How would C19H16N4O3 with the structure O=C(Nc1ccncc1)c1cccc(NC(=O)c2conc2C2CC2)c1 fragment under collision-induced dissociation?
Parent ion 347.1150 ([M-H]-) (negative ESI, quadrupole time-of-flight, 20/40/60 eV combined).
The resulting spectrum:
212.083; 100 = C12H10N3O-
280.073; 17
169.077; 13 = C11H9N2-
186.020; 8
347.116; 6 = C19H15N4O3-
238.062; 5 = C13H8N3O2-
236.084; 5
93.047; 4 = C5H5N2-
